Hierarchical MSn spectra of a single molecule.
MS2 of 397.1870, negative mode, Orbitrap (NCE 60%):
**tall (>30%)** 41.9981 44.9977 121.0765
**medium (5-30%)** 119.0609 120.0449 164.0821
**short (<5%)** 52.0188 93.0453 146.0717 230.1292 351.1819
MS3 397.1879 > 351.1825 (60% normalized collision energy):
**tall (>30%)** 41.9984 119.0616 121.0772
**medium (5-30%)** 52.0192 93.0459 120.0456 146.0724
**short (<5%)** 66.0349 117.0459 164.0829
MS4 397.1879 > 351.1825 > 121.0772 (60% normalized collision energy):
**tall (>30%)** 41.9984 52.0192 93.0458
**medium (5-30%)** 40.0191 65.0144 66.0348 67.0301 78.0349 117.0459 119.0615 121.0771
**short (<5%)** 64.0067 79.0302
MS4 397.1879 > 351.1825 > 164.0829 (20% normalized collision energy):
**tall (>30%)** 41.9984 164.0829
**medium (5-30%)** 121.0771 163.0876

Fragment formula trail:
C21H25N4O4- -(CH2O2)-> C20H23N4O2- -(C13H14N2O2)-> C7H9N2-
C21H25N4O4- -(CH2O2)-> C20H23N4O2- -(C12H13NO)-> C8H10N3O-
Q: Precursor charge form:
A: [M+HCOO]-
Q: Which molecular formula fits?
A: C20H24N4O2
Q: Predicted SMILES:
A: O=C(NC1CCCN(C(=O)c2ccccc2)C1)c1n[nH]c2c1CCCC2
